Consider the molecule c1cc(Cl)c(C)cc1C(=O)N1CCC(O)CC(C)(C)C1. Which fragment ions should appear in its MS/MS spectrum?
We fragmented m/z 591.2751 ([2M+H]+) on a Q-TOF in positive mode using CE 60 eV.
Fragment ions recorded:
intermediate (5-30%)	126.1298; 278.1306; 296.1412
dominant (30-100%)	153.0106
CCS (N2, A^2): 241.4
